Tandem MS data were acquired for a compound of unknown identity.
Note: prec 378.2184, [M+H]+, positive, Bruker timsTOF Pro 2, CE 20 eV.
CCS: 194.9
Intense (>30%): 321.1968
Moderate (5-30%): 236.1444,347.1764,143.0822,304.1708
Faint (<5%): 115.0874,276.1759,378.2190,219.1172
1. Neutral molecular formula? C23H27N3O2
2. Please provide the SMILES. CNC(=O)NC(C)(C)C(=O)NCC1CC2c3ccccc3C1c1ccccc12
